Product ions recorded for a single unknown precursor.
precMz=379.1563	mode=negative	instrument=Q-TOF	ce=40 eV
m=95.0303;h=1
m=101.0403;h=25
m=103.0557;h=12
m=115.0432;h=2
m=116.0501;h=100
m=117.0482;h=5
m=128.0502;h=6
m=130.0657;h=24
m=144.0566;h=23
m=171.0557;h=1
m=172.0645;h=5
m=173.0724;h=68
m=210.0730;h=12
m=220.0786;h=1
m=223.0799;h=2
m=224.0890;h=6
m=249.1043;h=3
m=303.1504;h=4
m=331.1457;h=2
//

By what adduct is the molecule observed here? [M-H]-. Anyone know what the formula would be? C21H21FN4O2. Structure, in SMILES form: O=C(Cn1cc(-c2ccccc2)nn1)NC1(c2cccc(F)c2)CCOCC1.
